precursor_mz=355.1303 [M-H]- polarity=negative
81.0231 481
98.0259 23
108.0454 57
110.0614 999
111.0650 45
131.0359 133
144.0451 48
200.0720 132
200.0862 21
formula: C19H20N2O5
fragments: 200.0720 C12H10NO2-; 144.0451 C9H6NO-; 110.0614 C6H8NO-; 108.0454 C6H6NO-
smiles: c1(CC(=O)NCc2cc(C(=O)O)c(C)o2)ccc(N2CCCC2=O)cc1
instrument: Bruker timsTOF Pro 2
collision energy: 60 eV
ccs: 179.3
